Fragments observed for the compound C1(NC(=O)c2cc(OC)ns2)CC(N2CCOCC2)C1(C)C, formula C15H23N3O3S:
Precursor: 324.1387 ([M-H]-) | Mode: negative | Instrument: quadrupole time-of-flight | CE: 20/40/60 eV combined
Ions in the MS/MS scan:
81.976=1.00
98.979=0.06
114.001=0.79
324.138=0.30
Collision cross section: 183.3
